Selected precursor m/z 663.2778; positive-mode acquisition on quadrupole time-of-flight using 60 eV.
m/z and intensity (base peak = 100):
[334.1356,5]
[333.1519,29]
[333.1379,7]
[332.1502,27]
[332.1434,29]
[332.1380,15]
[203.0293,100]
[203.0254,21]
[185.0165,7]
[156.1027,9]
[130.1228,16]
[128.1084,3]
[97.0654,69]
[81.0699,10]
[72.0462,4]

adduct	[2M+H]+
formula	C17H21N3O2S
fragments	185.0165 C10H5N2S+, 156.1027 C8H14NO2+, 130.1228 C7H16NO+, 128.1084 C7H14NO+, 97.0654 C6H9O+, 81.0699 C6H9+, 72.0462 C3H6NO+
name	1-methyl-1-[(oxan-3-yl)methyl]-3-(3-phenyl-1,2-thiazol-4-yl)urea
smiles	CN(CC1CCCOC1)C(=O)Nc1csnc1-c1ccccc1
